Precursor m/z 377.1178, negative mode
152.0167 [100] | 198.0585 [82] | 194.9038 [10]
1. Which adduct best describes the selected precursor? [M+HCOO]-
2. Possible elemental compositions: C17H20N2O3S (+0.4 ppm), C16H22ClFO4 (+1.6 ppm), C12H23F3N2OS2 (-2.4 ppm), C11H26Cl2N4OS (-2.5 ppm), C14H18F6O2 (-4.5 ppm); 36 CHNOPSFCl formulas within 5 ppm
3. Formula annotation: C17H20N2O3S
4. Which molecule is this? ethyl 4,5-dimethyl-2-[(2-toluidinocarbonyl)amino]-3-thiophenecarboxylate
5. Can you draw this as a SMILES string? s1c(C)c(C)c(C(=O)OCC)c1NC(=O)Nc1ccccc1C
6. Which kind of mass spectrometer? Orbitrap ID-X
7. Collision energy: NCE 30%
